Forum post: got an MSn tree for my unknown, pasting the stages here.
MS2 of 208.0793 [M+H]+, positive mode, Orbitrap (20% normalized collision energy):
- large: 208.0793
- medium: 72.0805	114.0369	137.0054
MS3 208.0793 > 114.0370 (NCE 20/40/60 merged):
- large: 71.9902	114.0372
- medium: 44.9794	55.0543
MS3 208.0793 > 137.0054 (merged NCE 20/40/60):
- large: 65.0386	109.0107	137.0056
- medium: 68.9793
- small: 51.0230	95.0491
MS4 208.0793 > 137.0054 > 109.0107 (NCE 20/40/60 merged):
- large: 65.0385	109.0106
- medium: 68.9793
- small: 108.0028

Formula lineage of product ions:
C11H14NOS+ -(C6H6O)-> C5H8NS+
C11H14NOS+ -(C4H9N)-> C7H5OS+ -(CO)-> C6H5S+
{"formula": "C11H13NOS", "name": "K-Ras-IN-1", "smiles": "Oc1ccccc1C(=S)N1CCCC1"}
